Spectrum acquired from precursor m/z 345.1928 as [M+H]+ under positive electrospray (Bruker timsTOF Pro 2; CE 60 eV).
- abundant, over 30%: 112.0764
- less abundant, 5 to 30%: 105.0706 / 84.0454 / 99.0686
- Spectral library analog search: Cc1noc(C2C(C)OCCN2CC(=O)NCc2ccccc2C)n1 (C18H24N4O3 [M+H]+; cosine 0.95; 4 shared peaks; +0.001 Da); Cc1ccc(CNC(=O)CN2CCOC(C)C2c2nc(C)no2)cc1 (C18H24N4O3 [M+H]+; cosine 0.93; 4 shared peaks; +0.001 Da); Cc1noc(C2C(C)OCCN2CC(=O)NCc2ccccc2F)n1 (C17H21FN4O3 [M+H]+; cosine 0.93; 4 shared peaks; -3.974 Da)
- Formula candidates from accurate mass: C12H30Cl2N6O (-0.8 ppm), C18H24N4O3 (+2.0 ppm), C16H23F3N4O (+9.1 ppm); 43 CHNOPSFCl formulas within 10 ppm
- Assigned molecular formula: C18H24N4O3
- RDBE: 9
- Best-matching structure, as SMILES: C1(c2nc(C)no2)C(C)OCCN1CC(=O)NCc1cccc(C)c1
- Can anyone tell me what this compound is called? 2-[(2R,3S)-2-methyl-3-(3-methyl-1,2,4-oxadiazol-5-yl)morpholin-4-yl]-N-[(3-methylphenyl)methyl]acetamide
